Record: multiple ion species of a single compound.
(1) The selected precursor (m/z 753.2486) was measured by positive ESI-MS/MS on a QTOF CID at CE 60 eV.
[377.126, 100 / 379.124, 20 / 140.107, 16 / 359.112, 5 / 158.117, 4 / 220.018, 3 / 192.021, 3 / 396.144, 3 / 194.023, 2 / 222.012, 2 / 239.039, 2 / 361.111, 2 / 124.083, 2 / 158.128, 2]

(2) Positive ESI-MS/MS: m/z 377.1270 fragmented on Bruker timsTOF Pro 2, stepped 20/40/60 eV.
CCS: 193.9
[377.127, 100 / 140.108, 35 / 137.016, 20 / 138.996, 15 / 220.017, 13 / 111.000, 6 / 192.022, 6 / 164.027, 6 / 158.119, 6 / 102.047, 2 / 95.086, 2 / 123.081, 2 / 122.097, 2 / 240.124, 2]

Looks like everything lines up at 376.1207 from 753.2486 as [2M+H]+; 376.1197 from 377.1270 as [M+H]+ neutral.
MolecularFormula: C19H21ClN2O4
Write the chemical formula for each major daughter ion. from the [2M+H]+ precursor, 377.126 C19H22ClN2O4+, 220.018 C11H7ClNO2+, 192.021 C10H7ClNO+, 158.117 C8H16NO2+, 140.107 C8H14NO+
Which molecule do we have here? 3-(1-{2-[2-(4-chlorophenyl)-1,3-oxazol-4-yl]acetyl}piperidin-2-yl)propanoic acid
Compound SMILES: O=C(O)CCC1CCCCN1C(=O)Cc1coc(-c2ccc(Cl)cc2)n1
